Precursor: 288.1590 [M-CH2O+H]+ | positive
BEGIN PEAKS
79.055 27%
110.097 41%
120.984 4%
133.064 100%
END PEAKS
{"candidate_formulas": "C18H23NO4 (-1.3 ppm), C13H24ClN5O2 (+1.4 ppm), C12H24N5O3P (+1.9 ppm), C15H24FNO5 (-4.9 ppm), C19H21F2NO (+10.0 ppm); 27 CHNOPSFCl formulas within 10 ppm", "formula": "C18H23NO4", "fragments": "133.064 C9H9O+; 110.097 C7H12N+; 79.055 C6H7+", "groups": "carboxylic acid; amide; methoxy; benzene ring", "smiles": "COc1ccccc1CC(CNC(=O)C1C2CCCC21)C(=O)O", "name": "3-({bicyclo[3.1.0]hexan-6-yl}formamido)-2-[(2-methoxyphenyl)methyl]propanoic acid", "instrument": "Bruker timsTOF Pro 2", "collision_energy": "40 eV", "ccs": "163.9"}
